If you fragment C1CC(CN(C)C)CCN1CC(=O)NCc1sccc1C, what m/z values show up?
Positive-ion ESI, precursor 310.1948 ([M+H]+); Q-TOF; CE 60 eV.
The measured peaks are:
strong (>30%): 110.0968 111.0266 155.1184
medium (5-30%): 67.0542 77.0385 82.0650 98.0966 138.0917 167.1184
weak (<5%): 78.0466 81.0695 85.0105 87.0551 95.0737 112.1127
